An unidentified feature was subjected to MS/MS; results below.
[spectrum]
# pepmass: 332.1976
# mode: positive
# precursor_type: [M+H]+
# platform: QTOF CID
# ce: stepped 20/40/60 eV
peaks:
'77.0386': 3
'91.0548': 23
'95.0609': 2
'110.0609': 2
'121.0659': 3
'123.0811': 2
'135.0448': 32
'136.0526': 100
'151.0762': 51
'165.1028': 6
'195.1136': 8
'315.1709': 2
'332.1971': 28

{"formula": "C18H25N3O3", "smiles": "COc1cccc(CNC2CCCOC2c2cnn(C)c2)c1OC"}
